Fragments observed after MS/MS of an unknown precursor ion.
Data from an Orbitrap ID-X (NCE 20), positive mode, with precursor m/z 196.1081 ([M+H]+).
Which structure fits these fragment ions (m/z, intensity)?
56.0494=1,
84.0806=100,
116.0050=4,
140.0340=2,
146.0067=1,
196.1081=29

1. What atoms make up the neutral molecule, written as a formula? C9H13N3O2
2. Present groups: carboxylic acid; secondary amine; piperidine; pyrazole
3. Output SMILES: O=C(O)c1ccn(C2CCCNC2)n1
